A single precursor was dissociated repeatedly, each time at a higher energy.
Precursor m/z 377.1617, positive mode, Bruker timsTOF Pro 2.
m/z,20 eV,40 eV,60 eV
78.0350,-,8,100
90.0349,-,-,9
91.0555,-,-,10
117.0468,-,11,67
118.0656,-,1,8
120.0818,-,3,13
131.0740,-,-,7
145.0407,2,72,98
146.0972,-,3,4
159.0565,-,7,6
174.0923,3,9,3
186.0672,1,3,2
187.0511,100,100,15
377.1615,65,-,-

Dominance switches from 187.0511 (C10H7N2O2+) to 78.0350 (C5H4N+) across the collision energy range.
Adduct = [M+H]+
Fragments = 187.0511 C10H7N2O2+, 145.0407 C8H5N2O+, 120.0818 C8H10N+, 117.0468 C7H5N2+, 91.0555 C7H7+, 78.0350 C5H4N+
Formula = C21H20N4O3
Smiles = C(=O)(NC1CCN(c2ccc(C)cc2)C1=O)c1c(-c2ccccn2)noc1C
